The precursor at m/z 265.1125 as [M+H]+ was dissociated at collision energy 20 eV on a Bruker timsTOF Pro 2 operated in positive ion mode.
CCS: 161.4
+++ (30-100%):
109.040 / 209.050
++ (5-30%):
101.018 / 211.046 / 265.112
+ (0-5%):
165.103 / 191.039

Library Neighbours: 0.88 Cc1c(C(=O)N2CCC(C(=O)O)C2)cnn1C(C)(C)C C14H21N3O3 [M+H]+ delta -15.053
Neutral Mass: 264.1045
Candidate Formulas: C12H16N4OS (+2.8 ppm), C10H21N2O2PS (-3.5 ppm), C11H21ClN2OS (-4.1 ppm), C11H18ClFN2O2 (+4.3 ppm), C14H17ClN2O (+8.6 ppm); 21 CHNOPSFCl formulas within 10 ppm
Formula: C12H16N4OS
Fragments: 209.050 C8H9N4OS+, 109.040 C5H5N2O+, 101.018 C3H5N2S+
Smiles: Cc1cc(C(=O)Nc2nccs2)nn1C(C)(C)C
